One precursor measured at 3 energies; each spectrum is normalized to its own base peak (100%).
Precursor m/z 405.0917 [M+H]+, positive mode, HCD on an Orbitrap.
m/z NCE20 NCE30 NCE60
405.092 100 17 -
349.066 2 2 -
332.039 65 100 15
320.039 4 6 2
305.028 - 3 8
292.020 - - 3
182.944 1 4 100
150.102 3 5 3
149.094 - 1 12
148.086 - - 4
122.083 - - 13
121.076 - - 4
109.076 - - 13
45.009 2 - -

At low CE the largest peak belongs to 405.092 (C18H22BrN4O2+); by high CE, 182.944 (C7H4BrO+) is largest.
Fragments	332.039 C15H15BrN3O+, 182.944 C7H4BrO+, 149.094 C8H11N3+, 122.083 C7H10N2+, 109.076 C6H9N2+
Formula	C18H21BrN4O2
Smiles	CCC(=O)NCc1nc2c(n1C)CN(C(=O)c1cccc(Br)c1)CC2
Name	N-{[5-(3-BROMOBENZOYL)-3-METHYL-3H,4H,5H,6H,7H-IMIDAZO[4,5-C]PYRIDIN-2-YL]METHYL}PROPANAMIDE
